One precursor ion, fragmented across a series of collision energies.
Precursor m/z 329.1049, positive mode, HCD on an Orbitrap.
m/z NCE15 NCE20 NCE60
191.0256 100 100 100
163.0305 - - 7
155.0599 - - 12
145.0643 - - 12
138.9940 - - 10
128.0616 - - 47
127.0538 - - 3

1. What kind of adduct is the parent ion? [M+H]+
2. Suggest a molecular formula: C18H17ClN2O2
3. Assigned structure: c1ccnc(OCCNCc2ccc(-c3ccc(Cl)cc3)o2)c1
